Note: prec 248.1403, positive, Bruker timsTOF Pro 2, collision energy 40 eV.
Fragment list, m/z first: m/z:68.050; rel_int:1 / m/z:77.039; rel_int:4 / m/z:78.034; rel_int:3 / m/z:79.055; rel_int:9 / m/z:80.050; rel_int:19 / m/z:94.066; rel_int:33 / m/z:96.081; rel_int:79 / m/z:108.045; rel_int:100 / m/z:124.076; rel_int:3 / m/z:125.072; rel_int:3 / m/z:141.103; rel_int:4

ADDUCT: [M+H]+
CANDIDATE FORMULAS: C10H18FN3O3 (-0.8 ppm), C12H22ClNO2 (-3.6 ppm), C13H17N3O2 (+3.8 ppm), C8H17F4N3O (+9.1 ppm), C10H21N3O2S (-9.8 ppm); 7 CHNOPSFCl formulas within 10 ppm
FORMULA: C13H17N3O2
PRECURSOR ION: C13H18N3O2+
FRAGMENTS: 108.045 C6H6NO+, 96.081 C6H10N+, 94.066 C6H8N+
SMILES: O=C(NCc1ccc[nH]c1=O)C12CCC1CNC2
NAME: rac-(1R,5R)-N-[(2-oxo-1,2-dihydropyridin-3-yl)methyl]-3-azabicyclo[3.2.0]heptane-1-carboxamide
